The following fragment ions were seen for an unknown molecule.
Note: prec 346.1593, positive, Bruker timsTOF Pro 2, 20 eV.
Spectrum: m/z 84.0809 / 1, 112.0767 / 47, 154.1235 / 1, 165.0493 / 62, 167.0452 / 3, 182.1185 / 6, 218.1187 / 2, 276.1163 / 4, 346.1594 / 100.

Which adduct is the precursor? [M+H]+. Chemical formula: C18H23N3O2S. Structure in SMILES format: CCCC(=O)N1CCC(C(=O)N=c2sc3ccccc3n2C)CC1.
